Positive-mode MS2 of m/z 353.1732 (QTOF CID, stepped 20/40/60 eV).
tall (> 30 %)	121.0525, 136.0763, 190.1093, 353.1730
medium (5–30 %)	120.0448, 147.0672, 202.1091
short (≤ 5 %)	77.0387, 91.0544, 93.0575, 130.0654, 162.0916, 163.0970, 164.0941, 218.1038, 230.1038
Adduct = [M+H]+
Formula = C18H20N6O2
Smiles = COc1ccccc1N1CCC(Nc2nc(C)nc3c2cnn3C)C1=O
